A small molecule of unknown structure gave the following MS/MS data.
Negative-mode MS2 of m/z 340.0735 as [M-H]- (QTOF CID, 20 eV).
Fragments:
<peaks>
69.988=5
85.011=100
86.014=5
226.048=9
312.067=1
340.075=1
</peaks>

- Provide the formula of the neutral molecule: C15H14F3N3OS
- Deduced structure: CCc1nnsc1C(=O)NC1CC1c1ccccc1C(F)(F)F
- Assigned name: 4-ethyl-N-{2-[2-(trifluoromethyl)phenyl]cyclopropyl}-1,2,3-thiadiazole-5-carboxamide
